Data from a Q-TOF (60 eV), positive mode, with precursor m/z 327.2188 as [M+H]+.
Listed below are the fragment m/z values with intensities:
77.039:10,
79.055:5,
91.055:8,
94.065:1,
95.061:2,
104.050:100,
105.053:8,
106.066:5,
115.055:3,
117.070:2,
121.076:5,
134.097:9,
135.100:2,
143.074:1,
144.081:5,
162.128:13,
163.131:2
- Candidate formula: C19H26N4O
- Compound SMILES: CCN(CC)C(=O)C(c1ccccc1)N1CC(n2cc(C)cn2)C1
